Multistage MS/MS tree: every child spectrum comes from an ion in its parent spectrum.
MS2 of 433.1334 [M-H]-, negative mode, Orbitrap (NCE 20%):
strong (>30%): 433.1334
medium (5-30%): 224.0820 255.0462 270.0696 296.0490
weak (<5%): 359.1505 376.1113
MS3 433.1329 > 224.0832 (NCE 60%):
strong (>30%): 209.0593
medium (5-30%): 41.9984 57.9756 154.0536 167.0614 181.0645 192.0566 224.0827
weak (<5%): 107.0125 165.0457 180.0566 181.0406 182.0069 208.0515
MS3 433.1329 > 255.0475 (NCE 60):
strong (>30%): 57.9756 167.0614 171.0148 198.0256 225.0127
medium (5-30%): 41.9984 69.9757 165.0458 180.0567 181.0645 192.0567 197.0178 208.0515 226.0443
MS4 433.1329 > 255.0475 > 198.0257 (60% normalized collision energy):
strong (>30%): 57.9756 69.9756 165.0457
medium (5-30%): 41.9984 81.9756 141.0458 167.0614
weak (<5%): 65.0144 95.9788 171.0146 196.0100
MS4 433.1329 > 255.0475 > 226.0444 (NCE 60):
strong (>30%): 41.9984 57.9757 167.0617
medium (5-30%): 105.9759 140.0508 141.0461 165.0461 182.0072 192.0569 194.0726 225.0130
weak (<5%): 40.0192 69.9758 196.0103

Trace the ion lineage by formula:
C23H21N4O3S- -(C10H11NO2S)-> C13H10N3O-
Molecular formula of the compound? C23H22N4O3S
Give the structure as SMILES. COc1ccccc1CNC(=O)CSc1nc2c(-c3ccccc3)c[nH]c2c(=O)n1C
